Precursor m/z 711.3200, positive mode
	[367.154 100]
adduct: [2M+Na]+
formula: C18H21FN4O2
fragments: 367.154 C18H21FN4NaO2+
instrument: Bruker timsTOF Pro 2
collision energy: stepped 20/40/60 eV
ccs: 283.7
